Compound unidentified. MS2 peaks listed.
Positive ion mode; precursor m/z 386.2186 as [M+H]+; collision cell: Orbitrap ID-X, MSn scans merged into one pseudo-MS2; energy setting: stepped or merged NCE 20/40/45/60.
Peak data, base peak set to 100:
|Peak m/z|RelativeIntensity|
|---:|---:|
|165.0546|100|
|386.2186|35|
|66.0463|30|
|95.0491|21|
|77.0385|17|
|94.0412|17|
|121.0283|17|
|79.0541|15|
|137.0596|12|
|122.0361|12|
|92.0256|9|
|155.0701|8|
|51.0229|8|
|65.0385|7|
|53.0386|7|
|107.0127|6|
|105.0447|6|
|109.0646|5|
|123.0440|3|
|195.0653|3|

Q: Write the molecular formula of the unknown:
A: C20H27N5O3
Q: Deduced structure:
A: CCNc1cc(C)nc(N2CCN(C(=O)c3ccc(OC)c(OC)c3)CC2)n1
Q: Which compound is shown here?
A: 2-[4-(3,4-dimethoxybenzoyl)piperazin-1-yl]-N-ethyl-6-methylpyrimidin-4-amine
